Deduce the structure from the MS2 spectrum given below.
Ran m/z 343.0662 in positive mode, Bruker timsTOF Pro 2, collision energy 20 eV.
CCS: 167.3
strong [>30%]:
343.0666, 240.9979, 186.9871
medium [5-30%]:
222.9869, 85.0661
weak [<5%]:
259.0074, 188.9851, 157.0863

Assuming [M+H]+, subtracting the adduct gives 343.0662 - 1.0073 = 342.0589 Da for the neutral.
Elemental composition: C14H19BrN2O3, +3.0 ppm, RDBE 6.
Fragment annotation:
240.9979 C9H10BrN2O+, loss of C5H10O2
222.9869 C9H8BrN2+, loss of C5H12O3
186.9871 C6H8BrN2+, loss of C8H12O3
157.0863 C8H13O3+, loss of C6H7BrN2
85.0661 C5H9O+, loss of C9H11BrN2O2
Portions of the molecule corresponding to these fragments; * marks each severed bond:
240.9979 *CCC(=O)Nc1cc(C)c(Br)cn1
186.9871 *Nc1cc(C)c(Br)cn1
157.0863 *C(=O)CCOCC1CCCO1
85.0661 *CC1CCCO1
Structure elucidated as C(CC(=O)Nc1cc(C)c(Br)cn1)OCC1CCCO1; its formula is C14H19BrN2O3.
